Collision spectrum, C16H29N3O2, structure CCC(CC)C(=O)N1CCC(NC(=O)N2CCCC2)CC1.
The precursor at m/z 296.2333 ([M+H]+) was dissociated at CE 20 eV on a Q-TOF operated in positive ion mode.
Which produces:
ABUNDANT [>30%]: 127.087 / 198.161 / 225.160 / 296.234
LESS ABUNDANT [5-30%]: 72.082 / 98.061 / 181.171
LOW ABUNDANCE [<5%]: 84.082 / 99.081
CCS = 171.7
